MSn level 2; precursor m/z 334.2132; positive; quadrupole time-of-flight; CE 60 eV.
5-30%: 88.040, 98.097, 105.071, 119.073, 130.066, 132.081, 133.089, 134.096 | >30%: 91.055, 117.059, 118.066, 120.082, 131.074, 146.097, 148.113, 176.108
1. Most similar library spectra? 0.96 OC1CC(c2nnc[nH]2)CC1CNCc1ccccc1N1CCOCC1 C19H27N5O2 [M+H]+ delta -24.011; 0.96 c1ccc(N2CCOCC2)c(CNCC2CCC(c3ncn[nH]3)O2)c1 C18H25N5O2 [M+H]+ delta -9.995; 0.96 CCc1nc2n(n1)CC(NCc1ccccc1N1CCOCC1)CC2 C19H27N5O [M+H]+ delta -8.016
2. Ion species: [M+H]+
3. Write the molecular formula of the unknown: C18H27N3O3
4. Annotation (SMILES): O=C(NCc1ccccc1N1CCOCC1)N1CCCC(CO)C1
